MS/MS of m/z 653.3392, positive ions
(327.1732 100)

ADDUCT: [2M+H]+
NEUTRAL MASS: 326.1655
FORMULA: C17H19FN6
PRECURSOR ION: C34H39F2N12+
INSTRUMENT: Bruker timsTOF Pro 2
COLLISION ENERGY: 20 eV
CCS: 245.9
